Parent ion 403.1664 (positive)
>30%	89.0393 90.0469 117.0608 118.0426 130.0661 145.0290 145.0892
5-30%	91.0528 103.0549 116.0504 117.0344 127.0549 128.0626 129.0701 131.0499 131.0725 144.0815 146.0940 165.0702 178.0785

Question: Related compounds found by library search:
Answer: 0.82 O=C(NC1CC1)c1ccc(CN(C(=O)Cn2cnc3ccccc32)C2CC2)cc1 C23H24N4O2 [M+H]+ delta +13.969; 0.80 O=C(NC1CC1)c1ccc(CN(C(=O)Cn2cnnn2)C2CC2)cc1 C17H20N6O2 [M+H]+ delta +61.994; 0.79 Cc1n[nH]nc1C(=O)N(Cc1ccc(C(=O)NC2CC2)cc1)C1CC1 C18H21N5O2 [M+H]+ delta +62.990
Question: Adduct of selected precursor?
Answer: [M+H]+
Question: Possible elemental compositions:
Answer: C15H24FN6O4P (+2.6 ppm), C24H22N2O4 (+2.9 ppm), C24H22F4O (-3.9 ppm), C19H31ClN2OS2 (+6.2 ppm), C21H23F5O2 (-6.7 ppm); 136 CHNOPSFCl formulas within 10 ppm
Question: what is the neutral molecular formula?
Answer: C24H22N2O4
Question: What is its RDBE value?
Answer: 15
Question: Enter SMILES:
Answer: O=C(NC1CC1)c1ccc(CN(C(=O)c2cc3ccccc3c(=O)o2)C2CC2)cc1
Question: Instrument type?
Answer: Bruker timsTOF Pro 2
Question: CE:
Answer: 60 eV
Question: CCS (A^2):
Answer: 193.9
